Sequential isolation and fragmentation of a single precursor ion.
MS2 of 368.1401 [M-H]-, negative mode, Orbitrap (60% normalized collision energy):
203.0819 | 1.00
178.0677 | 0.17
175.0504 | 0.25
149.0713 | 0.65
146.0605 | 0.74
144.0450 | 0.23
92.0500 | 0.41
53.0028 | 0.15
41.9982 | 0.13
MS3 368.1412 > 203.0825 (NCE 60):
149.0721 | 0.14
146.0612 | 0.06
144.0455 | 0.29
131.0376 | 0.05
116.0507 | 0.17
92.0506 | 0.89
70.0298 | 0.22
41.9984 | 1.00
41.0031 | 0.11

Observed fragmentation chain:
C20H19FN3O3- -(C9H8FNO)-> C11H11N2O2-
{"formula": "C20H20FN3O3", "smiles": "CNC(=O)c1cccc(NC(=O)C2CC(=O)N(c3ccc(F)c(C)c3)C2)c1"}
